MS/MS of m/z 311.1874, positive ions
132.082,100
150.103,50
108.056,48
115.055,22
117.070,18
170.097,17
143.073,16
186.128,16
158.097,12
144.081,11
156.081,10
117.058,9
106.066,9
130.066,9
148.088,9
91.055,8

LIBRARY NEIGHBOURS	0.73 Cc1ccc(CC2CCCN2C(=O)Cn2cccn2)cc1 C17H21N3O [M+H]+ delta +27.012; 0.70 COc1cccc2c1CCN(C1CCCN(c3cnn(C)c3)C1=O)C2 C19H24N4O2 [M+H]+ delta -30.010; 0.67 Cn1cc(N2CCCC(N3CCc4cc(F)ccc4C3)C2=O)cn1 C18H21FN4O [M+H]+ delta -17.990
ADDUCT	[M+H]+
NEUTRAL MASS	310.1794
FORMULA	C18H22N4O
FRAGMENTS	186.128 C13H16N+, 170.097 C12H12N+, 150.103 C8H12N3+, 143.073 C10H9N+, 132.082 C9H10N+, 117.070 C9H9+, 115.055 C9H7+, 108.056 C5H6N3+
SMILES	Cn1cc(N2CCCC(Nc3ccc4c(c3)CCC4)C2=O)cn1
INSTRUMENT	Bruker timsTOF Pro 2
COLLISION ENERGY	60 eV
CCS	182.3
